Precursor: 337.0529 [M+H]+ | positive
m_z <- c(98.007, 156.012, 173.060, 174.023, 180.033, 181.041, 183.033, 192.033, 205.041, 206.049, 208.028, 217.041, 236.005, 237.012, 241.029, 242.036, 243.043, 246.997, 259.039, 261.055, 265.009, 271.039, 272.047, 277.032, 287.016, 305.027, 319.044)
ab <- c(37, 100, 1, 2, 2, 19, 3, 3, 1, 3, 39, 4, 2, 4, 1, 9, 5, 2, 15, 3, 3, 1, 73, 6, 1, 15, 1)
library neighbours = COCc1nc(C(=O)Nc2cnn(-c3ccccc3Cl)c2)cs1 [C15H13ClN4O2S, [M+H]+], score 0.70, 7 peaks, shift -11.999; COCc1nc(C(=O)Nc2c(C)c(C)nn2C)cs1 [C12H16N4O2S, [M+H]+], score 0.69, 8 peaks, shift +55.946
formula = C14H13ClN4O2S
precursor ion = C14H14ClN4O2S+
fragments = 305.027 C13H10ClN4OS+; 272.047 C13H10N3O2S+; 208.028 C9H7ClN3O+; 156.012 C6H6NO2S+; 98.007 C4H4NS+
smiles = COCc1nc(C(=O)Nc2nc3cc(Cl)ccc3n2C)cs1
instrument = Bruker timsTOF Pro 2
collision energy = 40 eV
ccs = 177.1
